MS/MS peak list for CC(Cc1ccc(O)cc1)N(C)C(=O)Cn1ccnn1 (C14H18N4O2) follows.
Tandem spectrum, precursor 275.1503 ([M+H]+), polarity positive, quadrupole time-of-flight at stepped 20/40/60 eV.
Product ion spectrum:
77.0393 10
79.0548 4
91.0548 5
105.0704 2
107.0499 100
113.0714 21
119.0866 3
131.0498 2
132.0581 2
135.0813 35
147.0816 17
164.1081 4
175.0760 3
178.1243 4
206.1182 13
247.1454 5
275.1499 6
Collision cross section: 161.3
